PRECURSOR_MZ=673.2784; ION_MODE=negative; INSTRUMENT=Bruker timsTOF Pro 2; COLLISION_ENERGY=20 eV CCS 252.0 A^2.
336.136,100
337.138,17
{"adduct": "[2M-H]-", "neutral_mass": "337.1426", "formula": "C19H19N3O3", "fragments": "336.136 C19H18N3O3-"}
